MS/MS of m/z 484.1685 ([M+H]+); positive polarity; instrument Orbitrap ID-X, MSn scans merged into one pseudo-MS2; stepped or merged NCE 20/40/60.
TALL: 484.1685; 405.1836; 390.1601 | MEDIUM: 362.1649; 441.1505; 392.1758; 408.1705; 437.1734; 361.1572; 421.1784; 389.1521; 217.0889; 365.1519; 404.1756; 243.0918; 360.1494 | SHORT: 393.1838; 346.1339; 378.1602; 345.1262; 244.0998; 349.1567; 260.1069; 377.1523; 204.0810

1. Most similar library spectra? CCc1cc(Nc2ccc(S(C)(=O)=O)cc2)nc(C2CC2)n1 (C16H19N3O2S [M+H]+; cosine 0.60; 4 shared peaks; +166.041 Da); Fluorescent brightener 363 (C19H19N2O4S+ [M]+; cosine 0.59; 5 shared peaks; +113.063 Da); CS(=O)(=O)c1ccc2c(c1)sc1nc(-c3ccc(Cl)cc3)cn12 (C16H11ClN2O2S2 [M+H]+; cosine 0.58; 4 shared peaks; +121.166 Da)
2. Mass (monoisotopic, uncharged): 483.1617
3. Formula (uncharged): C28H25N3O3S
4. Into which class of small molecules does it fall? Imidazoles
5. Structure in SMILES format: COc1ccc2cc(-c3c(-c4ccncc4)nc(-c4ccc(S(C)(=O)=O)cc4C)n3C)ccc2c1
